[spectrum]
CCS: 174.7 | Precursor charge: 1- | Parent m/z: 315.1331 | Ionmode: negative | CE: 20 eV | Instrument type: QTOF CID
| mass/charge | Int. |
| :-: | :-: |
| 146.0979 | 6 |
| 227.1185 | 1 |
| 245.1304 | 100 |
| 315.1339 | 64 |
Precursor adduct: [M-H]-
Candidate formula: C15H19F3N2O2
Loss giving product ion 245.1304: CHF3
SMILES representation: C(=O)(c1cc(C2CC2)[nH]c1C1CC1)N(C)CC(O)C(F)(F)F
Proper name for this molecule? 2,5-dicyclopropyl-N-methyl-N-(3,3,3-trifluoro-2-hydroxypropyl)-1H-pyrrole-3-carboxamide
